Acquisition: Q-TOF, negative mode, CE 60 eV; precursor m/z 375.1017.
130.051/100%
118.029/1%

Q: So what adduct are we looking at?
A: [M-H]-
Q: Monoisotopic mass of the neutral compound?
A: 376.1093
Q: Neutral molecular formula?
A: C18H20N2O5S
Q: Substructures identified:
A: carboxylic acid; amide; benzene ring; morpholine; thiazole
Q: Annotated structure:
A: CCOc1ccc(-c2nc(CC(=O)N3CCOC(C(=O)O)C3)cs2)cc1
